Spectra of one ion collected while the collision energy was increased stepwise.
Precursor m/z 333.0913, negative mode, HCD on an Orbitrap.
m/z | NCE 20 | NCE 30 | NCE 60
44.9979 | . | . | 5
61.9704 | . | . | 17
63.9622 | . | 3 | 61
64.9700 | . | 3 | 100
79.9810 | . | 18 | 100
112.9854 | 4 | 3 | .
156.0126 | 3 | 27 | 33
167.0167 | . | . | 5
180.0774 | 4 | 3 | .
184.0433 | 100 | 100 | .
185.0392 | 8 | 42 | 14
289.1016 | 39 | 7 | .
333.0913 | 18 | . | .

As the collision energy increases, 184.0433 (C8H10NO2S-) gives way to 79.9810 (H2NO2S-) as the dominant ion.
Ionized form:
[M-H]-
Formula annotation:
C16H18N2O4S
Q: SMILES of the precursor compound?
c1c(S(=O)(=O)NC(C)c2cccnc2)ccc(CC)c1C(=O)O
